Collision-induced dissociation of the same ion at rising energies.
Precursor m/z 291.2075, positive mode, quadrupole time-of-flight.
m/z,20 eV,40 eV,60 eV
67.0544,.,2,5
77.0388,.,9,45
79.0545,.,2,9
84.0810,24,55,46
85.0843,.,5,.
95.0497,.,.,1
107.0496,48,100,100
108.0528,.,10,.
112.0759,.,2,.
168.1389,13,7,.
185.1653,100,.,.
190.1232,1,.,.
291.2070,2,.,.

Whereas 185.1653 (C10H21N2O+) is the most intense fragment under gentle conditions, 107.0496 (C7H7O+) prevails under harsh ones.
Q: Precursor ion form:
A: [M+H]+
Q: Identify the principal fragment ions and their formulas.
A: 185.1653 C10H21N2O+; 168.1389 C10H18NO+; 107.0496 C7H7O+; 84.0810 C5H10N+; 77.0388 C6H5+
Q: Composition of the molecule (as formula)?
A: C17H26N2O2
Q: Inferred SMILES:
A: CC(C)CNC(=O)C1(NCc2ccc(O)cc2)CCCC1
